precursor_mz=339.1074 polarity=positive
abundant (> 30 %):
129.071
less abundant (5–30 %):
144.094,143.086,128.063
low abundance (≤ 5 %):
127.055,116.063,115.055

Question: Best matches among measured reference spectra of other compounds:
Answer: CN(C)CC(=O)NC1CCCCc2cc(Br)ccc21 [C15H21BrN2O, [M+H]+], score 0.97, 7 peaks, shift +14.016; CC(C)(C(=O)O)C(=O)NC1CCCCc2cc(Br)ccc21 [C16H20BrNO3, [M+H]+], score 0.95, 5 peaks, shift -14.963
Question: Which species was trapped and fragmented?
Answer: [M+H]+
Question: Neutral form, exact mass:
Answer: 338.0994
Question: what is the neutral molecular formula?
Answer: C16H23BrN2O
Question: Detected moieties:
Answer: amide, secondary amine, benzene ring, aryl bromide
Question: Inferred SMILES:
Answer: N(C(=O)CNC(C)C)C1CCCCc2cc(Br)ccc21
Question: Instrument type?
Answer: Bruker timsTOF Pro 2
Question: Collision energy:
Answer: 60 eV
Question: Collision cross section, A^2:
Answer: 181.5
